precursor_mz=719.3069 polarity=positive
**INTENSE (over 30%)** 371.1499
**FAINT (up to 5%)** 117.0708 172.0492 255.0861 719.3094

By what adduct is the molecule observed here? [2M+Na]+. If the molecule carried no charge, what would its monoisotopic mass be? 348.1586. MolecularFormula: C20H20N4O2. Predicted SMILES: Cn1ccc(-c2cc(C(=O)N(C3CC3)C3CCc4ccccc43)no2)n1. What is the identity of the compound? N-cyclopropyl-N-(2,3-dihydro-1H-inden-1-yl)-5-(1-methyl-1H-pyrazol-3-yl)-1,2-oxazole-3-carboxamide. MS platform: Bruker timsTOF Pro 2. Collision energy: stepped 20/40/60 eV. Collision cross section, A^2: 274.6.
